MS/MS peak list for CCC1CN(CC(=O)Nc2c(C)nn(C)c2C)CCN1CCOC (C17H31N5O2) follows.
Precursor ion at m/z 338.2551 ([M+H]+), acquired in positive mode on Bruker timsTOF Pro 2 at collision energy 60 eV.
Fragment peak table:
(156.1262 | 0.16); (152.0823 | 0.14)
(138.1037 | 0.10); (126.1157 | 0.11)
(125.1076 | 0.09); (124.0888 | 0.07)
(111.0922 | 1.00); (109.0762 | 0.06)
(98.0967 | 0.08); (97.0764 | 0.12)
(83.0605 | 0.05); (82.0654 | 0.09)
Ion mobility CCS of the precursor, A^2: 185.0
